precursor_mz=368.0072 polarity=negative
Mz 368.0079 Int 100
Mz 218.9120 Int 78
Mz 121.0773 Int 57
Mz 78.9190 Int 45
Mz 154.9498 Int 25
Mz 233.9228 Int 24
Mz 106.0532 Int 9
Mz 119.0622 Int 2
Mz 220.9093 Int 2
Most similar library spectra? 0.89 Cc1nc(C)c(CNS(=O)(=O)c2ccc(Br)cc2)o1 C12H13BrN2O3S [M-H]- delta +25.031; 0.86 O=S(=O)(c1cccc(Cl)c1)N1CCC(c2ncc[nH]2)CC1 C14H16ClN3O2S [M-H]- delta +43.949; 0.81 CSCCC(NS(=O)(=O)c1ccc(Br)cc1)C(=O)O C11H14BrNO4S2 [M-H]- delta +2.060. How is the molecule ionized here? [M-H]-. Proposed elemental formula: C14H16BrN3O2S. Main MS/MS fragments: 233.9228 C6H5BrNO2S-, 218.9120 C6H4BrO2S-, 154.9498 C6H4Br-, 121.0773 C7H9N2-, 78.9190 Br-. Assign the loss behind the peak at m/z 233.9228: C8H10N2. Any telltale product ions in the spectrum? 78.9190 = bromide. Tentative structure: O=S(=O)(c1ccc(Br)cc1)N1CCC(c2ncc[nH]2)CC1. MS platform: Bruker timsTOF Pro 2. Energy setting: stepped 20/40/60 eV. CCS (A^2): 173.2.
